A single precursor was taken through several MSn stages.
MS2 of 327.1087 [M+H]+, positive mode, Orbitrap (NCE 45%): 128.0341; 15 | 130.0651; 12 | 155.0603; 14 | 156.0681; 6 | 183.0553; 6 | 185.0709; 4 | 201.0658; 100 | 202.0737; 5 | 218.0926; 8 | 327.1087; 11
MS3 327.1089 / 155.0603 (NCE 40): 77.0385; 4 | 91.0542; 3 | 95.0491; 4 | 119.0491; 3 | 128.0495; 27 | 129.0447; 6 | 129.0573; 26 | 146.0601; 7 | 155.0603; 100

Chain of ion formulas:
C16H15N4O4+, minus C6H8N2O4 gives C10H7N2+
{"formula": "C16H14N4O4", "smiles": "Cc1ocnc1C(=O)NCc1cccc(-n2ccc(C(=O)O)n2)c1"}
